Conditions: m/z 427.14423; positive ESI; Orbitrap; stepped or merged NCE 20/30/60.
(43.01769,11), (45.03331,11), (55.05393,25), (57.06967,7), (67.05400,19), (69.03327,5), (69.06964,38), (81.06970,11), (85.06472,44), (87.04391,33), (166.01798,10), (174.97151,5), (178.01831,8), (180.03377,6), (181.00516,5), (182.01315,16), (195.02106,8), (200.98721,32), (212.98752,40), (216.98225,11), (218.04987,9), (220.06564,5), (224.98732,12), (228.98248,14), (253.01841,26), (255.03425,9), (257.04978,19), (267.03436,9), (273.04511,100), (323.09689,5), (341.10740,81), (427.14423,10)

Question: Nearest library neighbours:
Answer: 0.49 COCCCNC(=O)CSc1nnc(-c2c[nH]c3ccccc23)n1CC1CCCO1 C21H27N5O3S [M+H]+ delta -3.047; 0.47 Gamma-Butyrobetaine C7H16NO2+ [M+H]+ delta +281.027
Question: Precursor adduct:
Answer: [M+H]+
Question: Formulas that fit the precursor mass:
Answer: C16H25F2N2O7P (+0.5 ppm), C22H28Cl2O4 (+1.1 ppm), C20H24ClF5O2 (-3.6 ppm), C28H23ClO2 (-4.0 ppm); 116 CHNOPSFCl formulas within 5 ppm
Question: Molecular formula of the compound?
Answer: C22H28Cl2O4
Question: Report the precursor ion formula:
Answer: C22H29Cl2O4+
Question: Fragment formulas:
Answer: 341.10740 C18H23Cl2O2+; 273.04511 C13H15Cl2O2+; 212.98752 C10H7Cl2O+; 87.04391 C4H7O2+; 69.06964 C5H9+
Question: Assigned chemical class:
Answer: Benzenoids > Indanes > Indanones
Question: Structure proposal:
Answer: C1(CCCC)(C2CCCC2)Cc2cc(OCCCC(=O)O)c(Cl)c(Cl)c2C1=O
Question: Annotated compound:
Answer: DCPIB
